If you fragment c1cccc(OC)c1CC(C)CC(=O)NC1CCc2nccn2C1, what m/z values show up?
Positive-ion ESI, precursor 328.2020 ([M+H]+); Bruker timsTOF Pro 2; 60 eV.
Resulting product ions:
77.039 0.057
81.045 0.249
82.053 0.511
91.055 0.948
93.070 0.068
95.061 0.635
106.053 0.333
109.077 0.089
115.054 0.051
119.061 0.361
121.065 0.576
121.077 1.000
136.088 0.060
138.103 0.087
139.087 0.162
158.073 0.155
164.083 0.063
206.129 0.089
